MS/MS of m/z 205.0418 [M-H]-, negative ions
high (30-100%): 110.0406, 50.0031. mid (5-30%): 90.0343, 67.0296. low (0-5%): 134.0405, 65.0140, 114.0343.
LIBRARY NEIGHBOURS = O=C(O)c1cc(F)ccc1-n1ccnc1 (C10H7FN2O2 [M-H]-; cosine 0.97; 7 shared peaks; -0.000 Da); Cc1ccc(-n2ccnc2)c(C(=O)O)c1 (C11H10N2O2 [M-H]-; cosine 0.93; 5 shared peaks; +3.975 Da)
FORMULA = C10H7FN2O2
SMILES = O=C(O)c1cncn1-c1ccc(F)cc1
INSTRUMENT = Orbitrap ID-X
COLLISION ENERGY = NCE 60
